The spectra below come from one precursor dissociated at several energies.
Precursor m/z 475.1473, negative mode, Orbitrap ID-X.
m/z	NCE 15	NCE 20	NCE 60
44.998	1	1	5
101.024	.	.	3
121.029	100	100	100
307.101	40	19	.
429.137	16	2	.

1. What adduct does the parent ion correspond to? [M+HCOO]-
2. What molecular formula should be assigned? C19H26O11
3. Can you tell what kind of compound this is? Carbohydrates and carbohydrate conjugates
4. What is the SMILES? O=C(OCC1OC(OC2COC(CO)C(O)C2O)C(O)C(O)C1O)c1ccccc1
